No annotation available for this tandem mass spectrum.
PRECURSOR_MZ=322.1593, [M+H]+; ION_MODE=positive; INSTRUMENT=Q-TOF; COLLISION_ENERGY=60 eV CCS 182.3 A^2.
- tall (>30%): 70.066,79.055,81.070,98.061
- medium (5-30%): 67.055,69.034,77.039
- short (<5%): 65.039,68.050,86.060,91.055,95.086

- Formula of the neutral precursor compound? C16H23N3O2S
- Identify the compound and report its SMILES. c1(SCC2(CC=C)CCCC2)nnc(CN2CCCC2=O)o1
